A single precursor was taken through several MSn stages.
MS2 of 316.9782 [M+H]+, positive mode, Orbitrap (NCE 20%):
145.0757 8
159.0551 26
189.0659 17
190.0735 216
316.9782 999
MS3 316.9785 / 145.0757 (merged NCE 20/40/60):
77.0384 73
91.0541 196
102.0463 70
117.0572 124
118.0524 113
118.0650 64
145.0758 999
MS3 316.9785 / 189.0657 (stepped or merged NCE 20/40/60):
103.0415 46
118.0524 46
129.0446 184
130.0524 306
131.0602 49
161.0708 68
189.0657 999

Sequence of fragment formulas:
C10H10IN2O2+, minus CHIO2 gives C9H9N2+
C10H10IN2O2+, minus HI gives C10H9N2O2+
Q: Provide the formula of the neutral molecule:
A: C10H9IN2O2
Q: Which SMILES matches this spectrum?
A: COC(=O)c1ccc2c(I)n(C)nc2c1
Q: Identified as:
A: Methyl 3-iodo-2-methyl-2H-indazole-6-carboxylate
